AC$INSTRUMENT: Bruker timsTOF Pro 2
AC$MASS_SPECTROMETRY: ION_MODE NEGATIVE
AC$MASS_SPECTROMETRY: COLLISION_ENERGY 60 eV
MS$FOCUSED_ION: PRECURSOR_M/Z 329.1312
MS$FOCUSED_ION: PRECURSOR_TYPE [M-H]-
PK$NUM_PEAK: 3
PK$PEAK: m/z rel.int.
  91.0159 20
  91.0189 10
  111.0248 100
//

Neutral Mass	330.1380
Precursor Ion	C18H18FN2O3-
Formula	C18H19FN2O3
Rdbe	10
Groups	amide; phenol; tertiary amine; benzene ring; morpholine; aryl fluoride
Smiles	O=C(Nc1cccc(CN2CCOCC2)c1)c1c(O)cccc1F
Name	2-fluoro-6-hydroxy-N-{3-[(morpholin-4-yl)methyl]phenyl}benzamide
